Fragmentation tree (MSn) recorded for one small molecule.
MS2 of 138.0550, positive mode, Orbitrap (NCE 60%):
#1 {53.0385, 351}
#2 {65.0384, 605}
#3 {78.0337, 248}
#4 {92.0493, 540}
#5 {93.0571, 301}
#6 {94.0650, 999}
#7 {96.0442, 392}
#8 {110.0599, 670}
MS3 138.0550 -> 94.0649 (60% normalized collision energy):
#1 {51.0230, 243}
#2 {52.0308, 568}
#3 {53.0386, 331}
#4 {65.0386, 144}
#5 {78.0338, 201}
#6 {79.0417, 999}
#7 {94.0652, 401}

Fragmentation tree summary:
C7H8NO2+ -(CO2)-> C6H8N+
adduct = [M]+
formula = C7H8NO2+
smiles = C[n+]1cccc(C(=O)O)c1
name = Trigonelline
